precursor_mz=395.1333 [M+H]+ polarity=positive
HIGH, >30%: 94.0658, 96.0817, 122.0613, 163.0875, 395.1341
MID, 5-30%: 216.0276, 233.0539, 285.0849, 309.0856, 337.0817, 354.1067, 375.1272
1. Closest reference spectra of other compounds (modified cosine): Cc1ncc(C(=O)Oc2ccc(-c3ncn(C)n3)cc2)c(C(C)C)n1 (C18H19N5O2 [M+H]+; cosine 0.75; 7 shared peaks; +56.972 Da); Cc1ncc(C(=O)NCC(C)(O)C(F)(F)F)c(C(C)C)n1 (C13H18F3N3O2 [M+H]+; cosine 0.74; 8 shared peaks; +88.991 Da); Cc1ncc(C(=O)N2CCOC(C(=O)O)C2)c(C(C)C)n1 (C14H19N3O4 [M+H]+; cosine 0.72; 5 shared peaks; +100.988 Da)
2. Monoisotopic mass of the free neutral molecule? 394.1253
3. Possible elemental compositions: C18H17F3N4O3 (+1.9 ppm), C18H20F2N4O2S (-3.8 ppm), C18H29ClFO2PS (-9.7 ppm); 163 CHNOPSFCl formulas within 10 ppm
4. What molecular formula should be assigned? C18H17F3N4O3
5. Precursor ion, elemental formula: C18H18F3N4O3+
6. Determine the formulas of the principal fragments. 375.1272 C18H17F2N4O3+; 233.0539 C9H8F3N2O2+; 216.0276 C9H5F3NO2+
7. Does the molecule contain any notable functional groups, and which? amide; lactam; benzene ring; pyrimidine; trifluoromethyl
8. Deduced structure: c1(NC(=O)c2cnc(C)nc2C(C)C)cc(C(F)(F)F)cc2c1OCC(=O)N2
9. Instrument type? Bruker timsTOF Pro 2
10. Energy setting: 40 eV
11. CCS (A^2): 196.0
